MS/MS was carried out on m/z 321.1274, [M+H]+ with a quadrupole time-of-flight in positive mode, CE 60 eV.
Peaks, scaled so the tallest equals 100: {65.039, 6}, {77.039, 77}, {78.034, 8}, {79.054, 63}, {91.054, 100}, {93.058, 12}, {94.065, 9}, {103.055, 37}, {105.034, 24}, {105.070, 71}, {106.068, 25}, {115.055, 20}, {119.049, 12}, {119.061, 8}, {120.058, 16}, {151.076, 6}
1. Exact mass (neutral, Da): 320.1195
2. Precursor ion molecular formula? C16H21N2O3S+
3. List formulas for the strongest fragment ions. 115.055 C9H7+, 105.070 C8H9+, 103.055 C8H7+, 91.054 C7H7+, 77.039 C6H5+
4. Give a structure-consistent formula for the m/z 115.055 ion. C9H7+
5. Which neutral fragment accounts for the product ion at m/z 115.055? C7H14N2O3S
6. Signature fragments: 77.039 = phenyl
7. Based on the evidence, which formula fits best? C16H20N2O3S
8. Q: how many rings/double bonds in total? 8
9. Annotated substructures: methoxy, sulfonamide, benzene ring, pyridine
10. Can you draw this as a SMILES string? COc1ccc(S(=O)(=O)NCCc2ccccn2)c(C)c1C
11. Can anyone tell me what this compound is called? 4-methoxy-2,3-dimethyl-N-[2-(pyridin-2-yl)ethyl]benzene-1-sulfonamide
